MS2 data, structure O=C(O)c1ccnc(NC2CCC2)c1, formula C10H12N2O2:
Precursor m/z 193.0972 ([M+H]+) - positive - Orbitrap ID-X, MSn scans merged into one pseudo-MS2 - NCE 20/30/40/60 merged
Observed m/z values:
#mz	intensity
51.023	9
53.038	3
55.054	86
66.034	28
69.070	5
76.018	4
78.034	6
79.029	7
93.045	3
95.060	3
96.044	2
105.045	18
107.060	3
133.040	3
139.050	61
147.092	7
151.050	67
165.066	5
193.097	100
